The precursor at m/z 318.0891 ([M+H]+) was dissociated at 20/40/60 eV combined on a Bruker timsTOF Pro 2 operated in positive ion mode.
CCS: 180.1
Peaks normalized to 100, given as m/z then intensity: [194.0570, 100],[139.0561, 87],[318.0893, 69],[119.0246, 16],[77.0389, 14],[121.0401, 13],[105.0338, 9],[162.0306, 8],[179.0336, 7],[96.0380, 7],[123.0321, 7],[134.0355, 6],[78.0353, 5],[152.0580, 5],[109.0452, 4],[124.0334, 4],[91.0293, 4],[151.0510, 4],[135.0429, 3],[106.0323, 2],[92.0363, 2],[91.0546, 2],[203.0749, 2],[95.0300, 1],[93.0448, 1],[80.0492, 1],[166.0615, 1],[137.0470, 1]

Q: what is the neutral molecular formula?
C15H12FN3O4
SMILES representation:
COc1ccc(COC(=O)c2ccc3n[nH]c(=O)n3c2)cc1F
